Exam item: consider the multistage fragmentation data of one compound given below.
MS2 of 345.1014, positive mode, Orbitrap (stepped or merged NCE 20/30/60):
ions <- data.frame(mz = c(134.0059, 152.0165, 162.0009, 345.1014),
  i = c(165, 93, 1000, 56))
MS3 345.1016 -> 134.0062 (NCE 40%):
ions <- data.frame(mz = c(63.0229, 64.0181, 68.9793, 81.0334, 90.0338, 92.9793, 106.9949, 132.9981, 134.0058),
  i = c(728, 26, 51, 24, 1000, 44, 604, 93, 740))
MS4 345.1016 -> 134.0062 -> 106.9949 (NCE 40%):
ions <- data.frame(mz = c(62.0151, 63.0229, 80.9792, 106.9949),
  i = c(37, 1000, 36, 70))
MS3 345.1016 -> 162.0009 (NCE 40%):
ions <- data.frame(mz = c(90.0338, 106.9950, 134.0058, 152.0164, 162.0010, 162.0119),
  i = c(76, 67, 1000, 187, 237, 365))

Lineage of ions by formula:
C16H17N4O3S+ -(C9H13N3O3)-> C7H4NS+ -(CHN)-> C6H3S+
C16H17N4O3S+ -(C8H13N3O2)-> C8H4NOS+
1. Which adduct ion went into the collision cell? [M+H]+
2. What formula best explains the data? C16H16N4O3S
3. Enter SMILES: c1c(C(=O)N2CCC3(CC2)NC(=O)N(C)C3=O)ccc2ncsc12
